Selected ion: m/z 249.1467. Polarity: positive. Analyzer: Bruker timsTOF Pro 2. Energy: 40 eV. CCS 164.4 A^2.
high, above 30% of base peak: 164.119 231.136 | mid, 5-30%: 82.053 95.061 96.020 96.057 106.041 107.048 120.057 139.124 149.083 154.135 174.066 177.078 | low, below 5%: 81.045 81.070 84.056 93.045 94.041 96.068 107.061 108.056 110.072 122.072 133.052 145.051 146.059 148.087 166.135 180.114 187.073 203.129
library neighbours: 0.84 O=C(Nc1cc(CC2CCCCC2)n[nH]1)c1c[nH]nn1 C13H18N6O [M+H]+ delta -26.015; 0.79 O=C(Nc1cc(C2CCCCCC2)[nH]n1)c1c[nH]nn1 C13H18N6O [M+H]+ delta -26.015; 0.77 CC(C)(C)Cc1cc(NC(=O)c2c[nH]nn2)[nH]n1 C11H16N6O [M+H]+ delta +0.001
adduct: [M+H]+
neutral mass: 248.1386
candidate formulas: C9H21N4O2P (-3.2 ppm), C11H16N6O (+3.5 ppm), C11H24N2S2 (+5.4 ppm), C15H20O3 (-7.3 ppm), C10H20N2O5 (+8.9 ppm); 11 CHNOPSFCl formulas within 10 ppm
formula: C11H16N6O
fragments: 231.136 C11H15N6+, 164.119 C9H14N3+, 120.057 C6H6N3+
rdbe: 7
smiles: CC(C)CCc1cc(NC(=O)c2c[nH]nn2)[nH]n1
